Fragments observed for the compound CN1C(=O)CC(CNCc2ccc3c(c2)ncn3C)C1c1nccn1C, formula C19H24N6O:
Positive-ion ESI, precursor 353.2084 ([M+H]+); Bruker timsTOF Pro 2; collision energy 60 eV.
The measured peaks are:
145.0767 [999] [C9H9N2+] 144.0688 [136] [C9H8N2+] 118.0655 [107] [C8H8N+] 91.0547 [75] [C7H7+] 117.0578 [54] [C8H7N+] 128.0502 [24] [C9H6N+]
Ion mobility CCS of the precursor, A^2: 181.2
